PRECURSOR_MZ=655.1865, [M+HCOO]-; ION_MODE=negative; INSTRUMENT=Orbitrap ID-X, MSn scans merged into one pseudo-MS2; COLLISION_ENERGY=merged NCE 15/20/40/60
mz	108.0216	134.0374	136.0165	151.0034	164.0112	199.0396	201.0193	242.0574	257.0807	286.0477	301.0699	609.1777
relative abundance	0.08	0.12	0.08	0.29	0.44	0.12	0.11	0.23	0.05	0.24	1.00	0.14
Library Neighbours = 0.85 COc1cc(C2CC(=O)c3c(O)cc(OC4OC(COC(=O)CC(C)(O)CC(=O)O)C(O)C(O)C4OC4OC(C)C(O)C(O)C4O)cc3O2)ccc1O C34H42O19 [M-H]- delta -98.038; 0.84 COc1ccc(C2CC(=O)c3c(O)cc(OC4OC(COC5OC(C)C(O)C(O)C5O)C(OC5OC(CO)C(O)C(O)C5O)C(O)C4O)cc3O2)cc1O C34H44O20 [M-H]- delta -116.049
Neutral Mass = 610.1898
Formula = C28H34O15
Fragments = 301.0699 C16H13O6-; 286.0477 C15H10O6-; 242.0574 C14H10O4-; 201.0193 C11H5O4-; 164.0112 C8H4O4-; 151.0034 C7H3O4-; 134.0374 C8H6O2-; 108.0216 C6H4O2-
Class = Flavonoids / Flavonoid glycosides
Smiles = COc1ccc(C2CC(=O)c3c(O)cc(OC4OC(COC5OC(C)C(O)C(O)C5O)C(O)C(O)C4O)cc3O2)cc1O
Name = hesperidin
Reported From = Citrus reticulata, Citrus deliciosa, Citrus unshiu, among others
